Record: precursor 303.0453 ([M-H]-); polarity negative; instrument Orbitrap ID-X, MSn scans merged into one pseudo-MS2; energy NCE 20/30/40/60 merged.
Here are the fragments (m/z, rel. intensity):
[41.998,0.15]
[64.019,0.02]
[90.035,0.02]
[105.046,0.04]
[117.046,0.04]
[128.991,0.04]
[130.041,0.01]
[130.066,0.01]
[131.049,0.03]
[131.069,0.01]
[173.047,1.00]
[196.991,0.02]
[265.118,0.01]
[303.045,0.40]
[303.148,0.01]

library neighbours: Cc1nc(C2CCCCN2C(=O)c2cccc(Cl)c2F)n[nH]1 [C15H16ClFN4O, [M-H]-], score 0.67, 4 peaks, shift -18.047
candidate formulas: C14H10ClFN4O (-0.5 ppm), C14H18ClFS2 (+1.1 ppm), C15H8N6S (-1.8 ppm), C12H6F2N6O2 (+1.8 ppm); 37 CHNOPSFCl formulas within 5 ppm
formula: C14H10ClFN4O
rdbe: 11
smiles: Fc1ccc(Cl)c(C(=O)Nc2nnc3cc(C)ccn23)c1
name: 2-chloro-5-fluoro-N-{7-methyl-[1,2,4]triazolo[4,3-a]pyridin-3-yl}benzamide
